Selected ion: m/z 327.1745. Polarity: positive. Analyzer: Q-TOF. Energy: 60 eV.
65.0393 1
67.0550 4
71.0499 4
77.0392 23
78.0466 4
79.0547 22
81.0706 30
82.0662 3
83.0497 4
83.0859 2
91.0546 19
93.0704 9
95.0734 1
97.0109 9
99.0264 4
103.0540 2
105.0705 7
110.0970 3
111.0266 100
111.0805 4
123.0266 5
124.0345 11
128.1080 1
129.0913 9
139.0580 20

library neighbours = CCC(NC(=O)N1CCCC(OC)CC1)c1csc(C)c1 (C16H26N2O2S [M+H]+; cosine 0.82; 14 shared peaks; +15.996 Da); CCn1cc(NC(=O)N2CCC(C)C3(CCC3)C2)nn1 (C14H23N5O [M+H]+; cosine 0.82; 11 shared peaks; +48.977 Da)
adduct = [M+H]+
candidate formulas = C16H24ClFN4 (-0.4 ppm), C13H27FN2O4S (-1.0 ppm), C16H26N2O3S (+2.5 ppm), C21H23FO2 (-3.0 ppm), C14H28F2N2S2 (+3.1 ppm); 38 CHNOPSFCl formulas within 10 ppm
formula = C16H26N2O3S
precursor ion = C16H27N2O3S+
fragments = 139.0580 C8H11S+, 111.0266 C6H7S+, 81.0706 C6H9+, 79.0547 C6H7+, 77.0392 C6H5+
smiles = c1(CC(C)NC(=O)NCC2(CO)CCOCC2)ccc(C)s1
